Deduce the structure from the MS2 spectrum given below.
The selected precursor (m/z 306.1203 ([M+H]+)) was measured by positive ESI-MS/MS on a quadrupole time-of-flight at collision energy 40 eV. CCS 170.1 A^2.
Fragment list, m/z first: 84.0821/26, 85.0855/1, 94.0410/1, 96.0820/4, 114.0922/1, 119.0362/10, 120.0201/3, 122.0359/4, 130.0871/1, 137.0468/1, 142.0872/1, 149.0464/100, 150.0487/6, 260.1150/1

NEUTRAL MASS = 305.1124
PRECURSOR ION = C13H16N5O4+
FRAGMENTS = 149.0464 C6H5N4O+, 120.0201 C5H2N3O+, 119.0362 C5H3N4+, 96.0820 C6H10N+, 84.0821 C5H10N+
FORMULA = C13H15N5O4
RDBE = 9
GROUPS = carboxylic acid; amide; pyrrolidine; pyrazole; pyrimidine
SMILES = n1cnc2n(CC(=O)N3C(C)CCC3C(=O)O)[nH]cc-2c1=O
NAME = rac-(2R,5R)-5-methyl-1-(2-{4-oxo-1H,2H,4H-pyrazolo[3,4-d]pyrimidin-1-yl}acetyl)pyrrolidine-2-carboxylic acid
